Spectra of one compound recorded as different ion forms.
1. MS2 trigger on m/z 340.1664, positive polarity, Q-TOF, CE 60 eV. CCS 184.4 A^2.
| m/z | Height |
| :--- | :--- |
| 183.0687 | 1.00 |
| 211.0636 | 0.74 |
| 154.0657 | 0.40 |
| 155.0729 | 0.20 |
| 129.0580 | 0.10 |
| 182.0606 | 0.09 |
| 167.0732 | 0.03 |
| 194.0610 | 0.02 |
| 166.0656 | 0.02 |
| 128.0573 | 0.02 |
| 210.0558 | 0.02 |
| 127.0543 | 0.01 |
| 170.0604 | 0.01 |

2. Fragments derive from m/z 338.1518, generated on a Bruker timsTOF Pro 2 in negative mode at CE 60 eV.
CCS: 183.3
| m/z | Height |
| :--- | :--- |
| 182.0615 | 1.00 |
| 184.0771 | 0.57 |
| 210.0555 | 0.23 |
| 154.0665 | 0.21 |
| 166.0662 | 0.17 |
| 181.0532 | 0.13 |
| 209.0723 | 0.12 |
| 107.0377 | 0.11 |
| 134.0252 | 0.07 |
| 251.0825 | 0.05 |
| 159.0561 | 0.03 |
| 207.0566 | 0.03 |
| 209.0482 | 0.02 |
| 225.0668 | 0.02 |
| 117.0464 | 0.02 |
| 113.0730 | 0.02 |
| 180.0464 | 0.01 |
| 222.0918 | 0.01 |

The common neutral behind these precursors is 339.1591 from 340.1664 as [M+H]+, 339.1591 from 338.1518 as [M-H]-.
Q: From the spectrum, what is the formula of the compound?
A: C19H21N3O3
Q: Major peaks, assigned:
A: from the [M+H]+ precursor, 211.0636 C13H9NO2+; 183.0687 C12H9NO+; 155.0729 C11H9N+; 154.0657 C11H8N+; 129.0580 C9H7N+
Q: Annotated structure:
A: COc1ccccc1Nc1ccccc1C(=O)NC1CCC(=O)NC1
